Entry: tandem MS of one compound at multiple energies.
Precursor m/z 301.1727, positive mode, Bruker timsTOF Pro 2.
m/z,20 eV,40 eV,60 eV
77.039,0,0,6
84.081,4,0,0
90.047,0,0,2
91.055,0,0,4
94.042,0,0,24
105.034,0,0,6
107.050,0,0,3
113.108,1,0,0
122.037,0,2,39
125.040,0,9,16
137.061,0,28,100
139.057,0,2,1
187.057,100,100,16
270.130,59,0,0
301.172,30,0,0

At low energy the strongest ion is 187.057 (C9H9F2O2+), but at high energy 137.061 (C8H9O2+) outgrows it.
1. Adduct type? [M+H]+
2. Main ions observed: 270.130 C14H18F2NO2+, 187.057 C9H9F2O2+, 137.061 C8H9O2+, 122.037 C7H6O2+
3. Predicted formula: C15H22F2N2O2
4. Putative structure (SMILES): CNCC1CCCN1Cc1ccc(OC)c(OC(F)F)c1
5. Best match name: [(1-{[3-(difluoromethoxy)-4-methoxyphenyl]methyl}pyrrolidin-2-yl)methyl](methyl)amine
